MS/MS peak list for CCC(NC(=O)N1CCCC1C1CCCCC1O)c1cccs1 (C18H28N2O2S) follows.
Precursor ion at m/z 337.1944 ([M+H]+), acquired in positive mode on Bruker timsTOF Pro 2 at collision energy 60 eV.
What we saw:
{"x": [70.066,77.040,79.055,81.071,84.081,91.055,93.070,97.011,107.086,125.043,135.117,152.144], "rel": [7,4,6,7,2,8,9,100,4,22,2,39], "annotation": ["C4H8N+","C6H5+","C6H7+","C6H9+","C5H10N+","C7H7+","C7H9+","C5H5S+","C8H11+","C7H9S+","C10H15+","C10H18N+"]}
Collision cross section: 179.5
